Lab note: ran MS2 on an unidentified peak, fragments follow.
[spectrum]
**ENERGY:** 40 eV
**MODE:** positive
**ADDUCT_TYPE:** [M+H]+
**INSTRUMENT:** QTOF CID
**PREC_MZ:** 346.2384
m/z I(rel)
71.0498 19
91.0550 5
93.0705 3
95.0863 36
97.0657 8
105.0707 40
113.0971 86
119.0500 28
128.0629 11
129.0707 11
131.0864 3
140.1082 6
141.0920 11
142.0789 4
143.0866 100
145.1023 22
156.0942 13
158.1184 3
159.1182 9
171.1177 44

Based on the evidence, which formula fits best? C21H31NO3
SMILES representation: CCC1OCCCC1C(=O)NCC1(c2ccccc2C)CCOCC1
